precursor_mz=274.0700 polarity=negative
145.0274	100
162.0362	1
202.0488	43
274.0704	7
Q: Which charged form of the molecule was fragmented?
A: [M-H]-
Q: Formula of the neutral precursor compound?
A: C12H12F3NO3
Q: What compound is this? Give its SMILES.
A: CN(CCC(=O)O)C(=O)c1ccccc1C(F)(F)F
Q: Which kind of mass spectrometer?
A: Bruker timsTOF Pro 2
Q: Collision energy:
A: stepped 20/40/60 eV
Q: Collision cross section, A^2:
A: 157.6
